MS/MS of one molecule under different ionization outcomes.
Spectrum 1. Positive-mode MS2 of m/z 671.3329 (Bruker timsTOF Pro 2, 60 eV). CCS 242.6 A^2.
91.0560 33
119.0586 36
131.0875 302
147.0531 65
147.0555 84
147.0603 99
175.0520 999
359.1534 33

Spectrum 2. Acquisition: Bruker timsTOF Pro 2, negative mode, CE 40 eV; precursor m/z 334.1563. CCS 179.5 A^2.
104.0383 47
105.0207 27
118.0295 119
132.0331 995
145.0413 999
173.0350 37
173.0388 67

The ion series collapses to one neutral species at 335.1628 from 671.3329 as [2M+H]+; 335.1636 from 334.1563 as [M-H]-.
1. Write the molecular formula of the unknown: C20H21N3O2
2. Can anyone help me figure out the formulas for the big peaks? from the [M-H]- precursor, 173.0350 C9H5N2O2-; 145.0413 C8H5N2O-; 132.0331 C7H4N2O-; 118.0295 C7H4NO-; 104.0383 C6H4N2-
3. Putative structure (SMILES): Cc1ccn(CC(=O)N(C)C2CCCc3ccccc32)c(=O)c1C#N
